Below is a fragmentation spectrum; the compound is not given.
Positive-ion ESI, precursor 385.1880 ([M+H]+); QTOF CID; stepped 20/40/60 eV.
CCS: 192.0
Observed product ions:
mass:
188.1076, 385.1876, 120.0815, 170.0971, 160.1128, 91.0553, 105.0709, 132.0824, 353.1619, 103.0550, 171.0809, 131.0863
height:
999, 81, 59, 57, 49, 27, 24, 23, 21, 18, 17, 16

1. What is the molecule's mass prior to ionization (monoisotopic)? 384.1798
2. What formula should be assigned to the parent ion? C20H25N4O4+
3. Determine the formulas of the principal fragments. 188.1076 C12H14NO+, 170.0971 C12H12N+, 160.1128 C11H14N+, 120.0815 C8H10N+
4. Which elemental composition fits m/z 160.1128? C11H14N+
5. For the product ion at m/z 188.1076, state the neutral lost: C8H11N3O3
6. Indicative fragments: 91.0553 = benzyl/tropylium
7. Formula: C20H24N4O4
8. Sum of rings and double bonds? 11
9. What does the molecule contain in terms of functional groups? amide; lactam; methoxy; benzene ring
10. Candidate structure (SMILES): COCCn1nc(C(=O)NC(CN2CCCC2=O)c2ccccc2)ccc1=O
